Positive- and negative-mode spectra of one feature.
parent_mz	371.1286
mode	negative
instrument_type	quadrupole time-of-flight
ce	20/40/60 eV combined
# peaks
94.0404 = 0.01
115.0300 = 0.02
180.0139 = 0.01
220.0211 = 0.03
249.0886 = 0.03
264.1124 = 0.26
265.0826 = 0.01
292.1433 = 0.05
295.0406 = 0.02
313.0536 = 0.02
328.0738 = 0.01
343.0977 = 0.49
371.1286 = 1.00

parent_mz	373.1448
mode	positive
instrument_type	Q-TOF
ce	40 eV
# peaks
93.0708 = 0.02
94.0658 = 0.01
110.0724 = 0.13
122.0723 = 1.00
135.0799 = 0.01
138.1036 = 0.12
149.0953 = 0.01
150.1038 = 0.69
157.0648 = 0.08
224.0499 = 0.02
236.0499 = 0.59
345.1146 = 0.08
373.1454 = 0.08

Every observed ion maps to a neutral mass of 372.1359 from 371.1286 as [M-H]-, 372.1375 from 373.1448 as [M+H]+.
State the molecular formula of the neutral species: C17H20N6O2S. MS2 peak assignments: from the [M-H]- precursor, 343.0977 C15H15N6O2S-, 292.1433 C16H16N6-. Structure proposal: Cn1c(CNc2ncnc3ccc(S(C)(=O)=O)cc23)nnc1C1CCC1.
